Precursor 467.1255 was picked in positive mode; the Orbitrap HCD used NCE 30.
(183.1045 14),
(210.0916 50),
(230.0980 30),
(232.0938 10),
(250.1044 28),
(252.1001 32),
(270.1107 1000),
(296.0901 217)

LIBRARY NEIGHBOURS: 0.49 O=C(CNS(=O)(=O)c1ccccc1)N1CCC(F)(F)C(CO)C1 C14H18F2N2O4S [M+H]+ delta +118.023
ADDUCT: [M+H]+
CANDIDATE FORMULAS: C18H24ClF5O6 (+0.1 ppm), C22H21F3N2O4S (+1.7 ppm), C21H32Cl2O3S2 (+2.6 ppm), C27H24ClFO2S (+2.7 ppm), C15H21F6N4O4P (-4.8 ppm); 190 CHNOPSFCl formulas within 5 ppm
FORMULA: C22H21F3N2O4S
RDBE: 12
CLASS: Anilides
SMILES: Cc1c(C(=O)Nc2ccc(S(C)(=O)=O)cc2)cn(CCO)c1-c1ccccc1C(F)(F)F
NAME: Esaxerenone
